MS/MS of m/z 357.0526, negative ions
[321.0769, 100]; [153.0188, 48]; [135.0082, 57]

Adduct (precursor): [M+Cl]-
Formula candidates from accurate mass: C12H17ClF2N4S (+0.5 ppm), C17H16F2O2S (-2.2 ppm), C19H14O5 (-2.9 ppm), C9H18ClF3N4OS (-3.1 ppm), C10H16F2N6S2 (-4.3 ppm); 41 CHNOPSFCl formulas within 5 ppm
From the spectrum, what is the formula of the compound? C19H14O5
Candidate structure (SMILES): O=C(COC(=O)c1ccc(O)cc1O)c1ccc2ccccc2c1
Instrument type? Orbitrap ID-X
Energy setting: NCE 15
